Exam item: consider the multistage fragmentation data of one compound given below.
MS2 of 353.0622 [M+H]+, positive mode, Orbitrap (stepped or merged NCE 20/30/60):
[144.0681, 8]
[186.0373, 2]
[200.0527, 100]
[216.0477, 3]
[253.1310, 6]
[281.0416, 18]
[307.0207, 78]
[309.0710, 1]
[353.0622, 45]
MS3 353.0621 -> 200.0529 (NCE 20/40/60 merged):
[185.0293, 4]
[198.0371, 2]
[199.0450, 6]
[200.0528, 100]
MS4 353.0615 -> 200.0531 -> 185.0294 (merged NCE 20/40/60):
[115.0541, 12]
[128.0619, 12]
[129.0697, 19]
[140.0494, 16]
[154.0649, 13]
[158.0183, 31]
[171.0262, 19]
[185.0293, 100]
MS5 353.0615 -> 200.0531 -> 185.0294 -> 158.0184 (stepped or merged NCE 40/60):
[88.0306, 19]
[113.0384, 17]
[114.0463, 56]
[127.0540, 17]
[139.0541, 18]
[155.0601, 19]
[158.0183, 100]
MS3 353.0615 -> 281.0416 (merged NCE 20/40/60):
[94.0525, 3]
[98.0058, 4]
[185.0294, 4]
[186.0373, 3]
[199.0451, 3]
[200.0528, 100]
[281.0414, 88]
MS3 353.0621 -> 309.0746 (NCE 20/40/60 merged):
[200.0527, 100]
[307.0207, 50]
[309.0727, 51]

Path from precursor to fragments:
C15H17N2O4S2+ -(C3H7NO4S)-> C12H10NS+ -(CH3)-> C11H7NS+ -(CHN)-> C10H6S+
C15H17N2O4S2+ -(C3H4O2)-> C12H13N2O2S2+
C15H17N2O4S2+ -(CO2)-> C14H17N2O2S2+
1. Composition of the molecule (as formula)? C15H16N2O4S2
2. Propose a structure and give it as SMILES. CCOC(=O)NS(=O)(=O)c1cnccc1Sc1cccc(C)c1
